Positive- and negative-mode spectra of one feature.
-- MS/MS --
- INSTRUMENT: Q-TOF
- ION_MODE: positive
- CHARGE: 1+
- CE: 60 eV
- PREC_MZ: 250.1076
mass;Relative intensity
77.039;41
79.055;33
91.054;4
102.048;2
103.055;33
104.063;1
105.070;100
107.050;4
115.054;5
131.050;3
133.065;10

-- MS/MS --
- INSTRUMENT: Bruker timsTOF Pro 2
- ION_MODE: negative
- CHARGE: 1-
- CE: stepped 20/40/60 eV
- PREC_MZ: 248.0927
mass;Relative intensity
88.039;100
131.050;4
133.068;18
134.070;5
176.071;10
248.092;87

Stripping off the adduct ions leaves 249.1003 from 250.1076 as [M+H]+, 249.1000 from 248.0927 as [M-H]-.
Candidate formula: C13H15NO4
Q: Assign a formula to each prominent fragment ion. from the [M+H]+ precursor, 133.065 C9H9O+; 105.070 C8H9+; 103.055 C8H7+; 79.055 C6H7+; 77.039 C6H5+
Any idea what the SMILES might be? O=C(O)CCNC(=O)C1CCOc2ccccc21
